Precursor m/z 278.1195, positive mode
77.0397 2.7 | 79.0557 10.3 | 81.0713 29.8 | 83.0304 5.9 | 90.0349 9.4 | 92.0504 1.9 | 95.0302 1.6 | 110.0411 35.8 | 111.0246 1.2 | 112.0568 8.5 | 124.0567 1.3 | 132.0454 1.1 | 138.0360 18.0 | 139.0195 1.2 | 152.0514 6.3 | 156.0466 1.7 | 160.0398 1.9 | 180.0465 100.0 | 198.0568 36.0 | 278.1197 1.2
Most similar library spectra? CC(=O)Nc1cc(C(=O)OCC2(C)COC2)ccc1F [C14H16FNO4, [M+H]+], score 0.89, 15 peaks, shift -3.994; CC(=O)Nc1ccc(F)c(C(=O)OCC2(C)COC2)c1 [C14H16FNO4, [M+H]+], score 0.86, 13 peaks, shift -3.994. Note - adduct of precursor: [M+H-H2O]+. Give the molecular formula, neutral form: C15H18FNO4. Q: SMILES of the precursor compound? CC(=O)Nc1cc(C(=O)OCC2(O)CCCC2)ccc1F. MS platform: Bruker timsTOF Pro 2. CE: 20/40/60 eV combined. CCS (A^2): 163.3.
